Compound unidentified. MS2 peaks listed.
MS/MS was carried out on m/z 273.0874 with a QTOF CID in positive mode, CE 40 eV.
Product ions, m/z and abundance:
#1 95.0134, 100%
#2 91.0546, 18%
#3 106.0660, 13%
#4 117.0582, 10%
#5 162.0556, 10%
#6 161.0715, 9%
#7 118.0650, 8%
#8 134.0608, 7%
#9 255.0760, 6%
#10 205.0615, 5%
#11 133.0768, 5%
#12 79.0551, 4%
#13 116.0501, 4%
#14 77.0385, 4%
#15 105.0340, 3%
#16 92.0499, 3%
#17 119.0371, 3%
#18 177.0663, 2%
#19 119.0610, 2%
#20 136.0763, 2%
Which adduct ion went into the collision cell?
[M+H]+
Precursor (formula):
C14H13N2O4+
Precursor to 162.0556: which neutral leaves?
C5H5NO2
Molecular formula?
C14H12N2O4
Rings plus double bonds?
10
Structure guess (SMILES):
O=C(Nc1cccc(N2CCOC2=O)c1)c1ccco1
